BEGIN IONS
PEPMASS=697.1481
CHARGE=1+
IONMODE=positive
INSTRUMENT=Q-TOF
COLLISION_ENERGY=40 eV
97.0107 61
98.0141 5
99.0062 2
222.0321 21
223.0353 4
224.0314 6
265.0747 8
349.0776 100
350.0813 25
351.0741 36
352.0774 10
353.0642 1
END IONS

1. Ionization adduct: [2M+H]+
2. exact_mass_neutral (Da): 348.0699
3. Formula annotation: C17H17ClN2O2S
4. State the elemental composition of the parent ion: C34H35Cl2N4O4S2+
5. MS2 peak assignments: 222.0321 C11H9ClNO2+, 97.0107 C5H5S+
6. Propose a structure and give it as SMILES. C1CC(=O)N(c2cc(C(=O)N(C)Cc3ccsc3)ccc2Cl)C1
